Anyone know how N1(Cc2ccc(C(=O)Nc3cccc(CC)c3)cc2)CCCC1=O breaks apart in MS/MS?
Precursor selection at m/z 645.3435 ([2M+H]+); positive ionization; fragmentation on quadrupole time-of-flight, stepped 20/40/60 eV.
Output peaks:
<mz>323.1761 238.1230 202.0869 146.0606 119.0497 98.0605</mz>
<rel>100 13 16 2 5 4</rel>
<assignment>"C20H23N2O2+" "C16H16NO+" "C12H12NO2+" "C9H8NO+" "C8H7O+" "C5H8NO+"</assignment>
CCS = 252.9
